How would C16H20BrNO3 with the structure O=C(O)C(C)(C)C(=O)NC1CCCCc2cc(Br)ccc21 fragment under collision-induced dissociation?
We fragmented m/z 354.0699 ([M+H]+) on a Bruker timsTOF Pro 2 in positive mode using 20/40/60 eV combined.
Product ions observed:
Mz: [86.061, 114.056, 128.063, 129.070, 132.066, 143.087, 144.094, 223.012]
intensity: [13, 19, 10, 100, 21, 7, 72, 100]
ann: ["C4H8NO+", "C5H8NO2+", "C10H8+", "C10H9+", "C5H10NO3+", "C11H11+", "C11H12+", "C11H12Br+"]
